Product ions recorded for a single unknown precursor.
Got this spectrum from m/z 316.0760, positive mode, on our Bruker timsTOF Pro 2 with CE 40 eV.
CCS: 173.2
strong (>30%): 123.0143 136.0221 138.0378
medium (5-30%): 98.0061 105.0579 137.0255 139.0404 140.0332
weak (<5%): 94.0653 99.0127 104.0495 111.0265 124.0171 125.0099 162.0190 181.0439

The [M+H]+ assignment implies a neutral mass of 316.0760 - 1.0073 = 315.0687 Da.
62 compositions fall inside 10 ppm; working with C15H13N3O3S (+3.1 ppm; RDBE 11).
Subformula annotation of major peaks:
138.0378 C7H8NS+, loss of C8H6N2O3
136.0221 C7H6NS+, loss of C8H8N2O3
123.0143 C6H5NS+, loss of C9H9N2O3
98.0061 C4H4NS+, loss of C11H10N2O3
Bond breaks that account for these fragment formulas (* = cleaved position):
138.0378 *C(c1nccs1)C1CC1
136.0221 *C(c1nccs1)C1CC1
98.0061 *C(*)c1nccs1
Matched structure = N-[cyclopropyl(1,3-thiazol-2-yl)methyl]-5-(furan-2-yl)-1,2-oxazole-3-carboxamide, C15H13N3O3S, O=C(NC(c1nccs1)C1CC1)c1cc(-c2ccco2)on1
The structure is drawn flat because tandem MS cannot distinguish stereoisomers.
